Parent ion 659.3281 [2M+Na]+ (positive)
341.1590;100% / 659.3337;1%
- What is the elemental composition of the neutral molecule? C16H22N4O3
- Instrument: Bruker timsTOF Pro 2
- Energy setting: stepped 20/40/60 eV
- Collision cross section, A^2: 249.7
